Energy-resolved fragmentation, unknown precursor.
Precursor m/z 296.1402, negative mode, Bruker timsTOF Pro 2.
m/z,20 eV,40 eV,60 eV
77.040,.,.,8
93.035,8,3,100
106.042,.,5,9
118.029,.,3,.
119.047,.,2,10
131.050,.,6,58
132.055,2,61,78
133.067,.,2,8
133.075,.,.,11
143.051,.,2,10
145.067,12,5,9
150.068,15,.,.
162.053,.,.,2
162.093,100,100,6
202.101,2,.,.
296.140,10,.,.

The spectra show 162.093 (C10H12NO-) as the strongest signal at low energy, with 93.035 (C6H5O-) taking its place at high energy.
{"adduct": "[M-H]-", "fragments": "162.093 C10H12NO-; 150.068 C7H8N3O-; 145.067 C10H9O-; 133.075 C8H9N2-; 132.055 C7H6N3-; 131.050 C9H7O-; 93.035 C6H5O-", "formula": "C17H19N3O2", "smiles": "Oc1ccc(C2CCCN2C(=O)NCc2cccnc2)cc1"}
